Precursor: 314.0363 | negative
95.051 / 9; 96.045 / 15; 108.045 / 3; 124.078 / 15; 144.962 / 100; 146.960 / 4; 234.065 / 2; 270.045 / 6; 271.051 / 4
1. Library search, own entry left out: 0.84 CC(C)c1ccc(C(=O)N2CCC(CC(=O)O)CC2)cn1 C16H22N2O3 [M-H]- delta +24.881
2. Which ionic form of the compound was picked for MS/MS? [M-H]-
3. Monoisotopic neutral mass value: 315.0429
4. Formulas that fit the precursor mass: C15H10ClF4N (-0.7 ppm), C14H15Cl2NO3 (+2.2 ppm), C12H11ClF5NO (-4.3 ppm), C10H13ClF3N3OS (+5.0 ppm); 70 CHNOPSFCl formulas within 10 ppm
5. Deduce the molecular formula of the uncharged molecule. C14H15Cl2NO3
6. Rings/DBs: 7
7. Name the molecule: 2-[1-(3,4-dichlorobenzoyl)piperidin-4-yl]acetic acid
8. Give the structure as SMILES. O=C(O)CC1CCN(C(=O)c2ccc(Cl)c(Cl)c2)CC1
9. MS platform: Bruker timsTOF Pro 2
10. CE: 40 eV
11. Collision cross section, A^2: 180.4
